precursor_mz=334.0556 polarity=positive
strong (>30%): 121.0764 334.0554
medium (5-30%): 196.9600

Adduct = [M+H]+
Formula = C15H16BrN3O
Fragments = 196.9600 C8H6BrO+, 121.0764 C7H9N2+
Smiles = Cc1cc(Br)cc(C(=O)NC2CCc3cn[nH]c3C2)c1
Instrument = Bruker timsTOF Pro 2
Collision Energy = 20 eV
Ccs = 180.1
